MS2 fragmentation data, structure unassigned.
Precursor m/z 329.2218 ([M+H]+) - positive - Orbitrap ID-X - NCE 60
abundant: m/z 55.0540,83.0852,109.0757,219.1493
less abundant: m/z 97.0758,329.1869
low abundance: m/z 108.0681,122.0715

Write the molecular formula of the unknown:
C20H28N2O2
Propose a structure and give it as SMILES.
O=C(Nc1ccc(NC(=O)C2CCCCC2)cc1)C1CCCCC1
